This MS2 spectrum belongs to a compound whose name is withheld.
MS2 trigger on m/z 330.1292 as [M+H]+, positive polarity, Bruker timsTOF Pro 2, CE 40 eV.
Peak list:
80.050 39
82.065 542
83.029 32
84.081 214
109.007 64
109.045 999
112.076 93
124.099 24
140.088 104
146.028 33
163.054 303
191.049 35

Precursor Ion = C14H21FN3O3S+
Diagnostic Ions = 109.045 = fluorobenzyl, 84.081 = tetrahydropyridinium (piperidine type)
Formula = C14H20FN3O3S
Smiles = CN(Cc1cccc(F)c1)C(=O)C1CCN(S(N)(=O)=O)CC1
